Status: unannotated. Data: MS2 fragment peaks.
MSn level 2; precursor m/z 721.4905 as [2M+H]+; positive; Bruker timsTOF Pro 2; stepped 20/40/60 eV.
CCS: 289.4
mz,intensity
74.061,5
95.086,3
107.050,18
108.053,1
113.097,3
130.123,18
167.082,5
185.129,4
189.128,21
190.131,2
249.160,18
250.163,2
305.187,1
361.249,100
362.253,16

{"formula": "C21H32N2O3", "smiles": "CC1(C)CC(NC(=O)NCc2ccc(OC3CCCCC3)cc2)CCO1"}
